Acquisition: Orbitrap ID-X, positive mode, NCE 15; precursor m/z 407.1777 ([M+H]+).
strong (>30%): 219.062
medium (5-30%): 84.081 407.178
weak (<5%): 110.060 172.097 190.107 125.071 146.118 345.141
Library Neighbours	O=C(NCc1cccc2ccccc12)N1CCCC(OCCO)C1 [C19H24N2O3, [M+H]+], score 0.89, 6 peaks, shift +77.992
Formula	C21H24F2N2O4
Precursor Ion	C21H25F2N2O4+
Diagnostic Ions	84.081 = tetrahydropyridinium (piperidine type)
Groups	alcohol; urea; benzene ring; piperidine; aryl fluoride
Smiles	O=C(NCc1ccc(Oc2ccccc2F)c(F)c1)N1CCC(OCCO)CC1
